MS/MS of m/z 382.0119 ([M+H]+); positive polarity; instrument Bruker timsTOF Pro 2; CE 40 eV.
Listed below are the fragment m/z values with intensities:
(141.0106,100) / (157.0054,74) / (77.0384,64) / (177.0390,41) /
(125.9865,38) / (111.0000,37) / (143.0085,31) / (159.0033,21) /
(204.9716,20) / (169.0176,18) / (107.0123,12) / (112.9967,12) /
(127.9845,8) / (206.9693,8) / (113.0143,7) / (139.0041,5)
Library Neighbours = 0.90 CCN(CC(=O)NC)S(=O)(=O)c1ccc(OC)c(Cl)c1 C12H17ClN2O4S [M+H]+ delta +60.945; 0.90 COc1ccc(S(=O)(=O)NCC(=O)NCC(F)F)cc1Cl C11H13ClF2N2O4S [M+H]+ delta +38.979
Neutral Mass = 381.0049
Formula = C14H11ClF3NO4S
Diagnostic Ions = 77.0384 = phenyl
Smiles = COc1ccc(S(=O)(=O)Nc2cc(C(F)(F)F)ccc2O)cc1Cl
